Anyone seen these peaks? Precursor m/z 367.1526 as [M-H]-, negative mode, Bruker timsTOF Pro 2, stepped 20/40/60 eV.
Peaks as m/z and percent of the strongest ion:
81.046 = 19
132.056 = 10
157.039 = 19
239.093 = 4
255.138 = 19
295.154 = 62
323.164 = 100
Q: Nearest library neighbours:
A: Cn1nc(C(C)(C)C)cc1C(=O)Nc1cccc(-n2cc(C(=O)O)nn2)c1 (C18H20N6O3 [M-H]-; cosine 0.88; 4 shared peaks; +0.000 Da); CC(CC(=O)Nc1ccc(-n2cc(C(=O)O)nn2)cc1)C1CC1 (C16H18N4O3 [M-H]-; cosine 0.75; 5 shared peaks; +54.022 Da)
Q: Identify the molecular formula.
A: C18H20N6O3
Q: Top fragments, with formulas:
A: 323.164 C17H19N6O-, 157.039 C9H5N2O-, 81.046 C4H5N2-
Q: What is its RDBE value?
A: 12
Q: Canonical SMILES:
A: Cc1cc(C(=O)Nc2cccc(-n3cc(C(=O)O)nn3)c2)nn1C(C)(C)C
Q: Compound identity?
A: 1-[3-(1-tert-butyl-5-methyl-1H-pyrazole-3-amido)phenyl]-1H-1,2,3-triazole-4-carboxylic acid
